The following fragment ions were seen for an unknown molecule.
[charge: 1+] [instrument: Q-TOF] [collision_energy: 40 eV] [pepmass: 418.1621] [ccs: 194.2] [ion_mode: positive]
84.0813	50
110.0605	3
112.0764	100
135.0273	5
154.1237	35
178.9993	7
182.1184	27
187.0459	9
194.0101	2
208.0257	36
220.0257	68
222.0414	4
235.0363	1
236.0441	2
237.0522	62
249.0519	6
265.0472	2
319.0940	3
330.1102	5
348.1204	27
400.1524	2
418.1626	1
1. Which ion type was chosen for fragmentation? [M+H]+
2. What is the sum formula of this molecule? C21H27N3O2S2
3. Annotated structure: CCCC(=O)N1CCCC(C(=O)N2CCc3sc(-c4csc(C)n4)cc3C2)C1
